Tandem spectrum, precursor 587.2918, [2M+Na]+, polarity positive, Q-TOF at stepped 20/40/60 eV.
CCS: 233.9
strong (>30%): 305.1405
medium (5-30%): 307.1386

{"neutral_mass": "282.1514", "formula": "C13H22N4OS", "precursor_ion": "C26H44N8NaO2S2+", "fragments": "305.1405 C13H22N4NaOS+", "rdbe": "5"}
